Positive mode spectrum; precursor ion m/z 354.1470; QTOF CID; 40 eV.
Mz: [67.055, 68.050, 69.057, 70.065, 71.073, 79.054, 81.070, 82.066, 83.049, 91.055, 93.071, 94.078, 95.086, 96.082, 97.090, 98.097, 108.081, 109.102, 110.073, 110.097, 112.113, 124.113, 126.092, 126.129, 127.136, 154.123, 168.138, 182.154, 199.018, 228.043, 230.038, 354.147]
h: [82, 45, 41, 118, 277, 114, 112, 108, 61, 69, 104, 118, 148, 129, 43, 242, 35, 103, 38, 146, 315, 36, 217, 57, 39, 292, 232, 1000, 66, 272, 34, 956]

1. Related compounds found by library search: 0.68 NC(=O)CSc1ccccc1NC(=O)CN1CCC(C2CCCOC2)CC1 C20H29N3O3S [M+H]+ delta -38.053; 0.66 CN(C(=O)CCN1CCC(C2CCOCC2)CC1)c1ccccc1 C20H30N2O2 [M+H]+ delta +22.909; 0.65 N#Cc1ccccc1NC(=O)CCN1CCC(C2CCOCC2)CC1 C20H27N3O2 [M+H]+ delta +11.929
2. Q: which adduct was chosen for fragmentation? [M+H]+
3. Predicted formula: C18H24ClNO4
4. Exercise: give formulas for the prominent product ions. 228.043 C10H11ClNO3+, 182.154 C11H20NO+, 168.138 C10H18NO+, 154.123 C9H16NO+, 126.092 C7H12NO+, 112.113 C7H14N+, 98.097 C6H12N+, 71.073 C4H9N+
5. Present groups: carboxylic acid, tertiary amine, benzene ring, pyrrolidine, aryl chloride
6. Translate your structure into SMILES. O=C(O)c1ccc(OCCN2CCC(C3CCOCC3)C2)c(Cl)c1
